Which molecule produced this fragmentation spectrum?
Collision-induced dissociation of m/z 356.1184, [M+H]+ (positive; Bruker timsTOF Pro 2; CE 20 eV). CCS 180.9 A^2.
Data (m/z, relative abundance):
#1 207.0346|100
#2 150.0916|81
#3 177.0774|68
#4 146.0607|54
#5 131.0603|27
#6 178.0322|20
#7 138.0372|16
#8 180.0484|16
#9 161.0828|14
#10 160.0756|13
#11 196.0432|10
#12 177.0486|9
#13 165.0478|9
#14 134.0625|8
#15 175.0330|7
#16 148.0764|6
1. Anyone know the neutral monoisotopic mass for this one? 355.1103
2. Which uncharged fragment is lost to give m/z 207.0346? C9H11NO
3. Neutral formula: C17H17N5O2S
4. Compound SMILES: Cc1ccc(NC(=O)CS(=O)Cc2nnnn2-c2ccccc2)cc1
